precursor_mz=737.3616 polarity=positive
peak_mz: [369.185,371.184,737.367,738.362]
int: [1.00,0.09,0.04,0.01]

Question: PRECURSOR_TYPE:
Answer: [2M+H]+
Question: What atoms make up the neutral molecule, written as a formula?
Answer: C18H28N2O4S
Question: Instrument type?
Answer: Bruker timsTOF Pro 2
Question: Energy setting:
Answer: 20 eV
Question: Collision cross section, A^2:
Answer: 270.1
